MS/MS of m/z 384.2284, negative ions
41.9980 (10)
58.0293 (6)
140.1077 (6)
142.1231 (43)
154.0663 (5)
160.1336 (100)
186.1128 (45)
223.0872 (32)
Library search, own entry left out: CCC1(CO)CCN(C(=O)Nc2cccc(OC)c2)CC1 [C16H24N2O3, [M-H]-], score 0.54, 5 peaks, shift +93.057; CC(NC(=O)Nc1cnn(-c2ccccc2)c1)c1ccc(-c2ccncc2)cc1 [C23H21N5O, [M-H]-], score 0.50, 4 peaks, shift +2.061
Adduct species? [M-H]-
Neutral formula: C22H31N3O3
Assign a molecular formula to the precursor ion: C22H30N3O3-
Name: 3-(1,4-dihydroxy-5,5-dimethylhexan-2-yl)-1-{1-[4-(pyridin-4-yl)phenyl]ethyl}urea
Give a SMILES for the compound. CC(NC(=O)NC(CO)CC(O)C(C)(C)C)c1ccc(-c2ccncc2)cc1
MS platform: Orbitrap ID-X
Energy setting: 30% (normalized)
